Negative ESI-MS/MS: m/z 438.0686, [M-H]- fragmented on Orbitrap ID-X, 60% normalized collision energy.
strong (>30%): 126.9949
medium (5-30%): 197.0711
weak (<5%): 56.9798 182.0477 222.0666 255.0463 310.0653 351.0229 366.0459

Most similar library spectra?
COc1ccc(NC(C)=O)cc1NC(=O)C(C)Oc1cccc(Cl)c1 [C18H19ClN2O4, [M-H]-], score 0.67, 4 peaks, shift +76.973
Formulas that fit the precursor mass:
C22H18ClN3O3S (+0.3 ppm), C11H23ClFN5O6S2 (-0.8 ppm), C12H16ClF2N9O3S (+1.2 ppm), C20H14F5N3OS (-4.3 ppm), C12H16ClF6N7S (-5.0 ppm); 148 CHNOPSFCl formulas within 5 ppm
Formula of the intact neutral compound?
C22H18ClN3O3S
What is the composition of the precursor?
C22H17ClN3O3S-
Which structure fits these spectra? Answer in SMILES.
CC(Oc1cccc(Cl)c1)C(=O)Nc1ccc2c(c1)Sc1ncccc1C(=O)N2C
